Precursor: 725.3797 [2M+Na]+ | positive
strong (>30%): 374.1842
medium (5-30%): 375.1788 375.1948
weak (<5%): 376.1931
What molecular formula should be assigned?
C21H25N3O2
What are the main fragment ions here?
374.1842 C21H25N3NaO2+
Which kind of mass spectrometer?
Bruker timsTOF Pro 2
Which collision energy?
60 eV
CCS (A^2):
251.1
